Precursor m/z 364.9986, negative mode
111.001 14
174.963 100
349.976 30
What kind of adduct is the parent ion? [M-H]-
Neutral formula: C13H10ClF3N2O3S
Neutral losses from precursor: CH3 (a methyl radical) to 349.976
Any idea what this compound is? 4-chloro-N-[6-methoxy-2-(trifluoromethyl)pyridin-3-yl]benzene-1-sulfonamide
Structure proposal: FC(F)(F)c1nc(OC)ccc1NS(=O)(=O)c1ccc(Cl)cc1
MS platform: Bruker timsTOF Pro 2
Collision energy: 40 eV
CCS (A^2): 172.2
